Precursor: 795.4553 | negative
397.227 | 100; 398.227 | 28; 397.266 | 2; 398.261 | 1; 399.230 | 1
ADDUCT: [2M-H]-
FORMULA: C22H30N4O3
INSTRUMENT: Bruker timsTOF Pro 2
COLLISION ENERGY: 40 eV
CCS: 271.9
